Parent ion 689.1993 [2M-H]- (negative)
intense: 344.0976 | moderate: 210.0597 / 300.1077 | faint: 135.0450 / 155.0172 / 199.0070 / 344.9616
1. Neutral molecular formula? C18H19NO4S
2. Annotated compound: 3-{[(4-methyl-1,2,3,4-tetrahydroisoquinolin-2-yl)sulfonyl]methyl}benzoic acid
3. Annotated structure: CC1CN(S(=O)(=O)Cc2cccc(C(=O)O)c2)Cc2ccccc21
4. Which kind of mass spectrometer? Bruker timsTOF Pro 2
5. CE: 20/40/60 eV combined
6. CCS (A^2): 244.1
